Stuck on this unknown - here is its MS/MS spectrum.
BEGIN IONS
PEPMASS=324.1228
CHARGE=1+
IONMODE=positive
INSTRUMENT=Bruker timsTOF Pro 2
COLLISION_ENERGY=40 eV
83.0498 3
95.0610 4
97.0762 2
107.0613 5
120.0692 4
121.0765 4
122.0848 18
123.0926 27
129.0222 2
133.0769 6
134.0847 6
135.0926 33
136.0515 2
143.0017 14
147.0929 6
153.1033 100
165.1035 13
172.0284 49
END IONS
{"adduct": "[M+H]+", "formula": "C14H18ClN5O2", "name": "5-chloro-2-methoxy-N-{[(2R,3S)-2-(1-methyl-1H-imidazol-2-yl)oxolan-3-yl]methyl}pyrimidin-4-amine", "smiles": "N(CC1CCOC1c1nccn1C)c1nc(OC)ncc1Cl"}
